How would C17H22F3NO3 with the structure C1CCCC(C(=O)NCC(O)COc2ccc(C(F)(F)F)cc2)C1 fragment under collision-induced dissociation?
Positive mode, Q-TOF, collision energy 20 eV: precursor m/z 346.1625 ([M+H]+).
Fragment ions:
83.086 683
111.081 186
184.134 324
201.053 79
218.079 133
236.090 999
328.152 102
329.139 120
346.163 490
CCS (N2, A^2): 185.1
